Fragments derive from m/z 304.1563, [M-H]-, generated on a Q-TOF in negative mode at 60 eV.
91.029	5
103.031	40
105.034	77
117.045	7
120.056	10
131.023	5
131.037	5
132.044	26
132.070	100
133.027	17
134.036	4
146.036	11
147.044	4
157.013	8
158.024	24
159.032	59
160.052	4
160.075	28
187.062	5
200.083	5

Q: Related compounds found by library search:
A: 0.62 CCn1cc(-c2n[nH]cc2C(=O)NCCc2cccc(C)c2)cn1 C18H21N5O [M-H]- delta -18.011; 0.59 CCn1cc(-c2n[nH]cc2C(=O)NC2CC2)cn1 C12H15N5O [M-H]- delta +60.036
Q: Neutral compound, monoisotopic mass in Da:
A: 305.1652
Q: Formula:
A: C15H20FN5O
Q: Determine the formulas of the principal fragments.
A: 159.032 C7H3N4O-; 158.024 C7H2N4O-; 105.034 C7H5O-
Q: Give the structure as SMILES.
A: CCn1cc(-c2n[nH]cc2C(=O)N2CCCCC(F)C2)cn1
Q: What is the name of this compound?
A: 1'-ethyl-4-(3-fluoroazepane-1-carbonyl)-1H,1'H-3,4'-bipyrazole
